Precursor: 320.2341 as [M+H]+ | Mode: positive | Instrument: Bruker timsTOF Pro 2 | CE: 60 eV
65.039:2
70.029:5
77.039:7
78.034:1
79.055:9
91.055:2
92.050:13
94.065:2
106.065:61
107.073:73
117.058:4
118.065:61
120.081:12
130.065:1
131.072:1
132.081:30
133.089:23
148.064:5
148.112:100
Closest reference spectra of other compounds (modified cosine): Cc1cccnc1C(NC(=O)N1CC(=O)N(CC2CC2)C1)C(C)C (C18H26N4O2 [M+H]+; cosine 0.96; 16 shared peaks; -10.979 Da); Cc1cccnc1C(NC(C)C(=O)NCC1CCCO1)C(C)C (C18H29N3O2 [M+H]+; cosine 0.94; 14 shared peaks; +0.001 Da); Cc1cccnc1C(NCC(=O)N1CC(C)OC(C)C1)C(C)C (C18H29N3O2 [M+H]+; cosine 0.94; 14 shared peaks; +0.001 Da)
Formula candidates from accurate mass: C11H29N9S (+0.5 ppm), C18H29N3O2 (+2.7 ppm), C17H34ClNO2 (-3.1 ppm), C13H27F2N7 (-8.7 ppm); 10 CHNOPSFCl formulas within 10 ppm
Neutral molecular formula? C18H29N3O2
Identify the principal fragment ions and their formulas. 148.112 C10H14N+; 107.073 C7H9N+; 106.065 C7H8N+
How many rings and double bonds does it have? 6
Top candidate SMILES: CCC1(C)CN(C(=O)NC(c2ncccc2C)C(C)C)CCO1
